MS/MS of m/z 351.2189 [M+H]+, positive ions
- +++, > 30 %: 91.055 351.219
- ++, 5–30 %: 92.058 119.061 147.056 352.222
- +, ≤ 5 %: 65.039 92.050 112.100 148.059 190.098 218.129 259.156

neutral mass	350.2107
formula	C21H26N4O
diagnostic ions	91.055 = benzyl/tropylium
rdbe	11
smiles	CC1CN(Cc2ccccc2)CCN(C(=O)c2cnc(C3CC3)nc2)C1
instrument	Bruker timsTOF Pro 2
collision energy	20/40/60 eV combined
ccs	188.5
